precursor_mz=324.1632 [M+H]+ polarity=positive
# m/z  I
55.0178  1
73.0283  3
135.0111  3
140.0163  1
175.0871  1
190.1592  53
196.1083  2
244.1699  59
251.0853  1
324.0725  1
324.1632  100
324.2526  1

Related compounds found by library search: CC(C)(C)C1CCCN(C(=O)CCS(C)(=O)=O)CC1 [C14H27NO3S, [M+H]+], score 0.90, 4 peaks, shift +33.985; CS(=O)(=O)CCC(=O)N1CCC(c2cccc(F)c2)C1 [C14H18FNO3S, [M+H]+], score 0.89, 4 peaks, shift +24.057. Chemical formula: C17H25NO3S. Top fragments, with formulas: 244.1699 C16H22NO+; 190.1592 C13H20N+. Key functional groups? amide; sulfone; benzene ring; piperidine. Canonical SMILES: CS(=O)(=O)CCC(=O)N1CCC(CCc2ccccc2)CC1. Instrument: Orbitrap ID-X. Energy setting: NCE 20%.
